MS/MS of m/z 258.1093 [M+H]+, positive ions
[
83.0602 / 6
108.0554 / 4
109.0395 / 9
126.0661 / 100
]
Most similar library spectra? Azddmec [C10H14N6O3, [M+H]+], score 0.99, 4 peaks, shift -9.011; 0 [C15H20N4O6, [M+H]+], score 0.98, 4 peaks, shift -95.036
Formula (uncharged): C10H15N3O5
Which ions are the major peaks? 126.0661 C5H8N3O+; 109.0395 C5H5N2O+; 108.0554 C5H6N3+; 83.0602 C4H7N2+
What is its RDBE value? 5
Class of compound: Nucleosides, nucleotides, and analogues / Pyrimidine nucleosides
Structure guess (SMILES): Cc1cn(C2OC(CO)C(O)C2O)c(=O)nc1N
Molecule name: 5-Methylcytidine
Instrument: Orbitrap ID-X
Collision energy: stepped or merged NCE 15/20/60
